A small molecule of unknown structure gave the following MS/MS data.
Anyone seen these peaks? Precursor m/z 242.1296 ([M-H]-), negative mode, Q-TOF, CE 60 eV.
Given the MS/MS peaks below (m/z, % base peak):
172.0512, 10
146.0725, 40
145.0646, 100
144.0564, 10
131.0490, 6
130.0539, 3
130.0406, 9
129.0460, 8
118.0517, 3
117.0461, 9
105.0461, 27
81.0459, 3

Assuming [M-H]-, subtracting the adduct gives 242.1296 + 1.0073 = 243.1369 Da for the neutral.
Exam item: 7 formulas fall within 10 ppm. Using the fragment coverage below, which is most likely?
C14H17N3O -1.2 ppm, 99%
C9H17F4N3 +4.2 ppm, 51%
C7H14FN9 +5.2 ppm, 95%
C11H18FN3O2 -5.9 ppm, 13%
Highest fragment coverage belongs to C14H17N3O, which deviates by -1.2 ppm and has RDBE 8.
Assigned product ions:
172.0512 C9H6N3O-, loss of C5H10
146.0725 C8H8N3-, loss of C6H8O
144.0564 C8H6N3-, loss of C6H10O
130.0406 C7H4N3-, loss of C7H12O
129.0460 C8H5N2-, loss of C6H11NO
117.0461 C7H5N2-, loss of C7H11NO
Which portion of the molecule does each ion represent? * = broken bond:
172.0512 *C(=O)Nc1cc(C)c2cn[nH]c2c1
146.0725 *Nc1cc(C)c2cn[nH]c2c1
144.0564 *Nc1cc(C)c2cn[nH]c2c1
130.0406 *Nc1cc(*)c2cn[nH]c2c1
All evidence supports C14H17N3O with the connectivity c12cn[nH]c1cc(NC(=O)C1CC1(C)C)cc2C.
